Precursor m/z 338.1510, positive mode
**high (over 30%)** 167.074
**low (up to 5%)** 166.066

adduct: [M+H]+
formula: C19H19N3O3
smiles: O=C(CCN1C(=O)CCC1=O)NC(c1ccccc1)c1ccccn1
instrument: Bruker timsTOF Pro 2
collision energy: 60 eV
ccs: 178.8
